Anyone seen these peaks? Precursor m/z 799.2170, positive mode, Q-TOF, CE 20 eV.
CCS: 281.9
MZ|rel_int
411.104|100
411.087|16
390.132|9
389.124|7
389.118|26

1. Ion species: [2M+Na]+
2. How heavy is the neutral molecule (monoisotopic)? 388.1127
3. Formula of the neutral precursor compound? C16H24N2O5S2
